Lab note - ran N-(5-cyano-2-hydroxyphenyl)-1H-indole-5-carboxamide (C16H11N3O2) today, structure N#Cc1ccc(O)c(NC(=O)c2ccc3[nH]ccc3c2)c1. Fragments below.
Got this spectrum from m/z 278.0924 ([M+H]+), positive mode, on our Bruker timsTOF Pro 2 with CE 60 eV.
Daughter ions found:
(78.0345 5),(89.0391 36),(91.0547 19),(105.0451 34),(116.0499 100),(118.0652 9),(144.0448 7).
Collision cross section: 239.6
